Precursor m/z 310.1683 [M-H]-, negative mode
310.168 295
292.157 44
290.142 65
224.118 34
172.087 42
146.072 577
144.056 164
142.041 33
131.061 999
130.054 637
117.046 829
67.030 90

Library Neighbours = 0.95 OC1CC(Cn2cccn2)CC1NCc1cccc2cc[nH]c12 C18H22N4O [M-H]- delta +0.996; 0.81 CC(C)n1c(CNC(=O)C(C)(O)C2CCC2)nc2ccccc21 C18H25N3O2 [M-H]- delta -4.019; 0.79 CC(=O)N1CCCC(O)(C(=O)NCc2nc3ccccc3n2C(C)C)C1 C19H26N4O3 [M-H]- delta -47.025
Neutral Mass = 311.1746
Formula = C17H21N5O
Fragments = 131.061 C8H7N2-; 130.054 C8H6N2-; 117.046 C7H5N2-
Rdbe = 10
Smiles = OC1CC(Cn2cccn2)CC1NCc1cccc2cn[nH]c12
Instrument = Bruker timsTOF Pro 2
Collision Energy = 40 eV
Ccs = 174.5
